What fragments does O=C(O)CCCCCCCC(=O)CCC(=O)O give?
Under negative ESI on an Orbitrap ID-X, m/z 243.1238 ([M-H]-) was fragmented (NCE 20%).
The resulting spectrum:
99.0084, Intensität 9 C4H3O3- | 181.1229, Intensität 7 C11H17O2- | 199.1332, Intensität 5 C11H19O3- | 207.1018, Intensität 5 C12H15O3- | 225.1123, Intensität 65 C12H17O4- | 243.1225, Intensität 100 C12H19O5-
